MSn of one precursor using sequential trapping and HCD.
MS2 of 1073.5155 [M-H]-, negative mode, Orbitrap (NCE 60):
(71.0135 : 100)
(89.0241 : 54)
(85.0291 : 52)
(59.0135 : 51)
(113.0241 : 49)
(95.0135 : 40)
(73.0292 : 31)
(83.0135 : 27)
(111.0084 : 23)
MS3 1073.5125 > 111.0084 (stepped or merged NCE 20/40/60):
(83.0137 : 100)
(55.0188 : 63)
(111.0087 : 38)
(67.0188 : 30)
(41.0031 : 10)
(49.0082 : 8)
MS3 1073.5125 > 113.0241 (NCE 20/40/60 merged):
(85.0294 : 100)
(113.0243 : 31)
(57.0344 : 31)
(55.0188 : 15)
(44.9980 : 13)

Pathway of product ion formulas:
C52H81O23- -(C47H78O20)-> C5H3O3-
C52H81O23- -(C47H76O20)-> C5H5O3-
- Molecular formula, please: C52H82O23
- Compound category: Prenol lipids / Terpene glycosides
- SMILES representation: CC1(C)CCC2(C(=O)OC3OC(CO)C(O)C(O)C3O)C(O)CC3(C)C(=CCC4C5(C)CCC(OC6OC(C(=O)O)C(OC7OCC(O)C(O)C7O)C(OC7OCC(O)(CO)C7O)C6O)C(C)(C)C5CCC43C)C2C1
